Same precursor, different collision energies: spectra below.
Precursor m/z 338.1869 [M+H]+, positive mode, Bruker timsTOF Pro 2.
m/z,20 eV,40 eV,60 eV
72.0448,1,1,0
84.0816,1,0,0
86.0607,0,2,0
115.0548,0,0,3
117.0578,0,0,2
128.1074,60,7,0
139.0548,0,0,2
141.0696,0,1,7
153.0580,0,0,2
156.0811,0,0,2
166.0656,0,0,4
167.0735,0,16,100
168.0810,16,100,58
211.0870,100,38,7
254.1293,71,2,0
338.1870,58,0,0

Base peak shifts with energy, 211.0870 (C13H11N2O+) first, then 167.0735 (C12H9N+) at the top of the ramp.
1. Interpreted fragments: 254.1293 C15H16N3O+; 211.0870 C13H11N2O+; 168.0810 C12H10N+; 167.0735 C12H9N+; 128.1074 C7H14NO+
2. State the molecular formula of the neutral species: C20H23N3O2
3. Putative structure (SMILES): O=C(NCc1cccc(-c2ccccn2)c1)N1CCOCC1C1CC1
